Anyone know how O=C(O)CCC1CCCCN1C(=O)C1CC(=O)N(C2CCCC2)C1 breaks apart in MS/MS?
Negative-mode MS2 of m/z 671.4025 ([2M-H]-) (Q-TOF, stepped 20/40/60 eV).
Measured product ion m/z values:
156.1029  19 = C8H14NO2-; 194.1186  4 = C11H16NO2-; 335.1971  100 = C18H27N2O4-
